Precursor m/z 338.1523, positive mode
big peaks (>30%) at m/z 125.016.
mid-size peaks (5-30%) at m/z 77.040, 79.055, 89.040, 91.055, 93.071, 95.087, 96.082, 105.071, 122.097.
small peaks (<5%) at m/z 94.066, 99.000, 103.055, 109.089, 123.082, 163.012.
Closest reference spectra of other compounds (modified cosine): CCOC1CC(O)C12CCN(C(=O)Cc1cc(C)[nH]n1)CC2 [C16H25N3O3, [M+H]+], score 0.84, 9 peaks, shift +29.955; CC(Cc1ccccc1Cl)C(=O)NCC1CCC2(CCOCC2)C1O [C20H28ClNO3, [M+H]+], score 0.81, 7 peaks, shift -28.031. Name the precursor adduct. [M+H]+. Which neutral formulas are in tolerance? C11H24ClN7OS (-0.4 ppm), C18H24ClNO3 (+1.6 ppm), C9H20FN9O2S (+1.6 ppm), C11H20F5N3O3 (+7.5 ppm); 48 CHNOPSFCl formulas within 10 ppm. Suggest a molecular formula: C18H24ClNO3. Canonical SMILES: CCOC1CC(NC(=O)Cc2ccccc2Cl)C12CCOCC2. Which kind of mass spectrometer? Bruker timsTOF Pro 2. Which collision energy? 60 eV. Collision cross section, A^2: 175.2.
